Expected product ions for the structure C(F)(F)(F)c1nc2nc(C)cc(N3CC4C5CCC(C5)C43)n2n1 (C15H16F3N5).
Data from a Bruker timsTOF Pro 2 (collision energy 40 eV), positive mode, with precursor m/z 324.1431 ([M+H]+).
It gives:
Low abundance, up to 5%: 105.070 [C8H9+] / 198.059 [C7H6F2N5+] / 203.055 [C7H6F3N4+] / 210.059 [C8H6F2N5+] / 296.112 [C13H13F3N5+]. Less abundant, 5 to 30%: 77.039 [C6H5+] / 91.055 [C7H7+] / 107.086 [C8H11+] / 177.039 / 258.096 [C10H11F3N5+] / 324.143 [C15H17F3N5+]. Abundant, over 30%: 79.055 [C6H7+] / 218.065 [C7H7F3N5+] / 230.065 [C8H7F3N5+].
Ion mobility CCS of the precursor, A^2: 171.1
